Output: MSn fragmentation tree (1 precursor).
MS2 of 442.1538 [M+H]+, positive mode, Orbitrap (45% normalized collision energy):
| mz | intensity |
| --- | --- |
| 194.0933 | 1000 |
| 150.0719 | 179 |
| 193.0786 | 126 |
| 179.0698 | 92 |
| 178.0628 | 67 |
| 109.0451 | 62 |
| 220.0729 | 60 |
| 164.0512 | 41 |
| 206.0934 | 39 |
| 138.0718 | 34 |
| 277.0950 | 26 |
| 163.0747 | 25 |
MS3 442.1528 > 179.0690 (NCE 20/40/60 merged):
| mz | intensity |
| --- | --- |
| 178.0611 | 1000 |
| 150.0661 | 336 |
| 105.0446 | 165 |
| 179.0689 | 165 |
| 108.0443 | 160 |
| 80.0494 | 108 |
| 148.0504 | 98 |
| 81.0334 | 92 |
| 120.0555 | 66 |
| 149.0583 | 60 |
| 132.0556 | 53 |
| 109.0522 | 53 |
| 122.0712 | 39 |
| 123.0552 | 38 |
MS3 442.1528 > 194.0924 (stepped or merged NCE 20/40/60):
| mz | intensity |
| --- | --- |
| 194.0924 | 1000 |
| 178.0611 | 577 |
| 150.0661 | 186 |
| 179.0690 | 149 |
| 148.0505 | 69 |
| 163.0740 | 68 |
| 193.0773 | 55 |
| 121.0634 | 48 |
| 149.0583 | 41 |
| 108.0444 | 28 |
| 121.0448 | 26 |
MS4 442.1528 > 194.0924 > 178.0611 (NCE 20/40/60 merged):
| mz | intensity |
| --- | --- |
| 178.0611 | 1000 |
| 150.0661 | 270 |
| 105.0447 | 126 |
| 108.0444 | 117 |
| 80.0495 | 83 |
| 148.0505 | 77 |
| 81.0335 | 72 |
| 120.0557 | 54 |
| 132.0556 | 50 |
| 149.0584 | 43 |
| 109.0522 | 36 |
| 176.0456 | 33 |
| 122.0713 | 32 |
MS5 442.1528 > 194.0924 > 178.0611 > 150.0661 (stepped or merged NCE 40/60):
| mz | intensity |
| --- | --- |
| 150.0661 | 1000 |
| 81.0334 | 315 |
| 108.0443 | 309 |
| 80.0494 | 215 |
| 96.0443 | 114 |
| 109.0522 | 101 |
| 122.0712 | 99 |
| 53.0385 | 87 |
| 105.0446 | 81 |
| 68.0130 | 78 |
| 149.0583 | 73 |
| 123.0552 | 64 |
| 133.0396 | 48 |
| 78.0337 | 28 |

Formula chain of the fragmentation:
C21H21FN5O5+ -(C13H12FN2O3)-> C8H9N3O2+
C21H21FN5O5+ -(C12H9FN2O3)-> C9H12N3O2+ -(CH4)-> C8H8N3O2+ -(CO)-> C7H8N3O+
1. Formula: C21H20FN5O5
2. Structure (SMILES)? COc1cc2nc(NC(=O)CN3C(=O)NC(C)(c4ccc(F)cc4)C3=O)[nH]c2cc1OC
